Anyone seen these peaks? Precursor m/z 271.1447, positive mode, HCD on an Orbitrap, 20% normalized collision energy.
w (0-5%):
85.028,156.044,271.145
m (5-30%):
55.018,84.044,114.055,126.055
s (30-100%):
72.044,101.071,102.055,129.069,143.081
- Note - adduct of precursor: [M+H]+
- Molecular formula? C16H18N2O2
- Connectivity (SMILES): CC(=O)N1CC(C(=O)N2C3CCC2c2ccccc23)C1
